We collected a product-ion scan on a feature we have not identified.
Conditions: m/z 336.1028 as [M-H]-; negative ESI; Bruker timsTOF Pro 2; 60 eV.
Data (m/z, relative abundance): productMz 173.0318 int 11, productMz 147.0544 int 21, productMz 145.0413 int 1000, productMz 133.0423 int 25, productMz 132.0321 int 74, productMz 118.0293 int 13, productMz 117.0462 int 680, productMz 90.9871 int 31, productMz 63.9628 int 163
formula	C15H19N3O4S
groups	amide; benzene ring; imidazole
smiles	CC1CCN(C(=O)Cn2c(=O)[nH]c3ccccc32)CCS1(=O)=O
